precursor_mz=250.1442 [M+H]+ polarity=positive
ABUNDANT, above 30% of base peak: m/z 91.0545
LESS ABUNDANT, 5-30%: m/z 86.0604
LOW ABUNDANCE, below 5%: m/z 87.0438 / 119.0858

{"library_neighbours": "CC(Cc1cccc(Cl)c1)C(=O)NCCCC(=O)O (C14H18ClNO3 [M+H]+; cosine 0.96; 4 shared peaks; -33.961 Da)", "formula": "C14H19NO3", "diagnostic_ions": "91.0545 = benzyl/tropylium", "smiles": "CC(Cc1ccccc1)C(=O)NCCCC(=O)O", "instrument": "Bruker timsTOF Pro 2", "collision_energy": "40 eV", "ccs": "154.6"}
